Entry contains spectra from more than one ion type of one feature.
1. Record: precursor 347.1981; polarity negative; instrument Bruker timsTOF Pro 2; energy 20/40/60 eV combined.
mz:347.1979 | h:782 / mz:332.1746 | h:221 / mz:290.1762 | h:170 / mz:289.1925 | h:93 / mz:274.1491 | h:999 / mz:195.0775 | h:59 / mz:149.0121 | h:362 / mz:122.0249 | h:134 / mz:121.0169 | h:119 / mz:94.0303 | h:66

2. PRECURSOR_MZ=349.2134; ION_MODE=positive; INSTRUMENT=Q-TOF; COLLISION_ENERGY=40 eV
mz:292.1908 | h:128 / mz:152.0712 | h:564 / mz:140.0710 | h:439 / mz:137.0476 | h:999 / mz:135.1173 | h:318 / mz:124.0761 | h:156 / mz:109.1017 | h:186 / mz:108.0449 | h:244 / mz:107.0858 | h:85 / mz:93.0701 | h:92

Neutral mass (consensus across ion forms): 348.2054 from 347.1981 as [M-H]-; 348.2061 from 349.2134 as [M+H]+
FORMULA: C19H28N2O4
FRAGMENTS: from the [M+H]+ precursor, 152.0712 C8H10NO2+, 140.0710 C7H10NO2+, 137.0476 C7H7NO2+, 135.1173 C10H15+, 108.0449 C6H6NO+
SMILES: COc1ccc(NC(=O)CC(C)C2CCCCC2)cc1OCC(N)=O
NAME: N-[3-(carbamoylmethoxy)-4-methoxyphenyl]-3-cyclohexylbutanamide
